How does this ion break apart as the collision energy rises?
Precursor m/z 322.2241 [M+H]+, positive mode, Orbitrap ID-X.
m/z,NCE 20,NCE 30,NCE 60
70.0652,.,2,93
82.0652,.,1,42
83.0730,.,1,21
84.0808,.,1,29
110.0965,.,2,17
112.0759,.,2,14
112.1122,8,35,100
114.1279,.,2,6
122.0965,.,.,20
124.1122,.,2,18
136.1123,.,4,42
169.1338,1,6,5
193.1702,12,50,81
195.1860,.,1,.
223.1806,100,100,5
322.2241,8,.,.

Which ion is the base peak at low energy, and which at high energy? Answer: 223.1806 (C13H23N2O+) and 112.1122 (C7H14N+), respectively.
- For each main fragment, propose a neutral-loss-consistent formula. 223.1806 C13H23N2O+; 193.1702 C12H21N2+; 136.1123 C9H14N+; 124.1122 C8H14N+; 122.0965 C8H12N+; 112.1122 C7H14N+; 112.0759 C6H10NO+; 110.0965 C7H12N+
- Best-fit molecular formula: C16H27N5O2
- Molecular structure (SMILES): CC(C)N1CCCC(N2CCCC(n3cc(CO)nn3)C2)C1=O
